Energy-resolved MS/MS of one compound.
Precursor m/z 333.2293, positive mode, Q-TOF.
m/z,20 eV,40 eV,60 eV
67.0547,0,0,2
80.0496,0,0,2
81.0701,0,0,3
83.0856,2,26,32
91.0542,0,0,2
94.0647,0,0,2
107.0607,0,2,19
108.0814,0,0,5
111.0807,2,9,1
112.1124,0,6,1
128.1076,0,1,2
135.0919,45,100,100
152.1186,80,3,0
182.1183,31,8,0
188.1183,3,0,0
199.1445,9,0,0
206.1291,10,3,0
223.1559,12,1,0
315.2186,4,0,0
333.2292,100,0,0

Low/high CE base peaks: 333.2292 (C18H29N4O2+) / 135.0919 (C8H11N2+).
Which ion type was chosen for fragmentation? [M+H]+. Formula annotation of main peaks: 223.1559 C11H19N4O+, 206.1291 C11H16N3O+, 182.1183 C10H16NO2+, 152.1186 C8H14N3+, 135.0919 C8H11N2+, 107.0607 C6H7N2+, 83.0856 C6H11+. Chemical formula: C18H28N4O2. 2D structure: O=C(CCNC(=O)C1CCCCC1)NCc1[nH]nc2c1CCCC2.
